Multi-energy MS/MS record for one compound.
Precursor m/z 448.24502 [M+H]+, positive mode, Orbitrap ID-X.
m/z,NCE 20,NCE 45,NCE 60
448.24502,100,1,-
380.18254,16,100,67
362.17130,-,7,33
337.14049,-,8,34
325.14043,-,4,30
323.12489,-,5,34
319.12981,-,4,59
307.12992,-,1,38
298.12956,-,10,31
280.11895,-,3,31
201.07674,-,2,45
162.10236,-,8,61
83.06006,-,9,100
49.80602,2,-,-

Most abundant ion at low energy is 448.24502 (C24H30N7O2+); at high energy it is 83.06006 (C4H7N2+).
{"fragments": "380.18254 C19H22N7O2+; 362.17130 C19H20N7O+; 337.14049 C17H17N6O2+; 323.12489 C16H15N6O2+; 319.12981 C17H15N6O+; 307.12992 C16H15N6O+; 280.11895 C15H14N5O+; 201.07674 C10H9N4O+", "formula": "C24H29N7O2", "smiles": "CC(=O)c1c(C)c2cnc(Nc3ccc(N4CCNCC4)cn3)nc2n(C2CCCC2)c1=O", "name": "Palbociclib"}
